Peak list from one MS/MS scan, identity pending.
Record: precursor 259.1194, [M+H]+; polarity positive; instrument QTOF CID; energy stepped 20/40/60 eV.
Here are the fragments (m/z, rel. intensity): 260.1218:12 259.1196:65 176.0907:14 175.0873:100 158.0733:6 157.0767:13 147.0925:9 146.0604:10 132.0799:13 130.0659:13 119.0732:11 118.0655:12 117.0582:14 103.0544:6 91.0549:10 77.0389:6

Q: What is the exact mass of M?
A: 258.1117
Q: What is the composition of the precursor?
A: C13H15N4O2+
Q: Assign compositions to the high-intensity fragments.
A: 175.0873 C10H11N2O+; 157.0767 C10H9N2+; 132.0799 C9H10N+; 130.0659 C9H8N+; 119.0732 C8H9N+; 118.0655 C8H8N+; 117.0582 C8H7N+; 91.0549 C7H7+
Q: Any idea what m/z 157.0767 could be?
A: C10H9N2+
Q: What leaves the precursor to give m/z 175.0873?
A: C3H4N2O
Q: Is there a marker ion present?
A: 91.0549 = benzyl/tropylium
Q: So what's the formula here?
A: C13H14N4O2
Q: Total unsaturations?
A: 9
Q: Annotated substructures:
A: lactam, aniline nitrogen, benzene ring
Q: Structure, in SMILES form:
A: Cc1noc(CNc2ccc3c(c2)CCNC3=O)n1
